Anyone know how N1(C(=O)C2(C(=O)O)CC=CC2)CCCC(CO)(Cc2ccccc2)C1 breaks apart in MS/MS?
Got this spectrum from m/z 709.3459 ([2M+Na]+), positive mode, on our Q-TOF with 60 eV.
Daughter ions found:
188.142:3[C13H18N+] 207.157:2 228.136:100[C13H19NNaO+] 232.135:11[C14H18NO2+] 304.166:6[C19H23NNaO+] 308.165:2[C20H22NO2+] 326.176:8[C20H24NO3+] 366.167:16[C20H25NNaO4+]
Ion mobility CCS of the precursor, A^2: 255.7
